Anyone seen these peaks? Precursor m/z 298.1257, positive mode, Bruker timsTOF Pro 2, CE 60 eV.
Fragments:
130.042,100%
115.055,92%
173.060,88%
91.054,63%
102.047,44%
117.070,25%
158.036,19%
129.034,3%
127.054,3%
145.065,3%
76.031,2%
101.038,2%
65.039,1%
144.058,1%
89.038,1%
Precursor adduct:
[M+H]+
Formula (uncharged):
C15H17F2NO3
Note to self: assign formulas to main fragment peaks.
158.036 C10H6O2+; 130.042 C9H6O+; 129.034 C9H5O+; 117.070 C9H9+; 115.055 C9H7+; 102.047 C8H6+; 91.054 C7H7+
Which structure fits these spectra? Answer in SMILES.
FC(F)C(CCO)NC(=O)c1coc2ccc(CC)cc12
What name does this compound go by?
N-(1,1-difluoro-4-hydroxybutan-2-yl)-5-ethyl-1-benzofuran-3-carboxamide
